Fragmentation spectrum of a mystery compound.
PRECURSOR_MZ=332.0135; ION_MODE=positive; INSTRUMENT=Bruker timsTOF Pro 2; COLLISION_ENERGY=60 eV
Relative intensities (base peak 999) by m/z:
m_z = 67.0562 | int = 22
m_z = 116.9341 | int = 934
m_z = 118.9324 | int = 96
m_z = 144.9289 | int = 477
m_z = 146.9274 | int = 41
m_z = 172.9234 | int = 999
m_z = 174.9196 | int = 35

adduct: [M+H]+
neutral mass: 331.0055
fragments: 172.9234 C5H2BrO2+; 144.9289 C4H2BrO+; 116.9341 C3H2Br+
formula: C12H14BrNO5
rdbe: 6
smiles: O=C(O)CN(C(=O)c1coc(Br)c1)C1CCOCC1
